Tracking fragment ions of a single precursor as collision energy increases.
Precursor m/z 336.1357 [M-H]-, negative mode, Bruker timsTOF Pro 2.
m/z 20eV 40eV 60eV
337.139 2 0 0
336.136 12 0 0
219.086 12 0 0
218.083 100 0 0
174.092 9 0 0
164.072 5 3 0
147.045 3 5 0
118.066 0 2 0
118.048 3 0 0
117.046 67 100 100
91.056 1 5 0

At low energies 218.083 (C12H12NO3-) dominates the spectrum; 117.046 (C7H5N2-) does so at high energies.
Q: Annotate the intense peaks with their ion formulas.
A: 218.083 C12H12NO3-; 117.046 C7H5N2-
Q: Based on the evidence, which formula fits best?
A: C19H19N3O3
Q: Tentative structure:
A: O=C(CCn1cnc2ccccc21)NC(Cc1ccccc1)C(=O)O
